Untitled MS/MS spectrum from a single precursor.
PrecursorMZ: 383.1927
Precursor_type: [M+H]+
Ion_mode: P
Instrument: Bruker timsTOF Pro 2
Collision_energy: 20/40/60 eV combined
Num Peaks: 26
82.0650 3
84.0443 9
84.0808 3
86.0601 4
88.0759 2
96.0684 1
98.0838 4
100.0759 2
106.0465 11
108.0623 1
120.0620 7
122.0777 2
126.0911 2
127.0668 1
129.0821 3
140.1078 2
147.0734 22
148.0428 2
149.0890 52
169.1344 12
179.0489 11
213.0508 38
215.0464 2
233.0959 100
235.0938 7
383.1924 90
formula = C15H28F2N4O3S
groups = tertiary amine; sulfonamide; piperidine; piperazine; morpholine
smiles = O=S(=O)(N1CCC(N2CCOCC2)CC1)N1CCN(CC(F)F)CC1
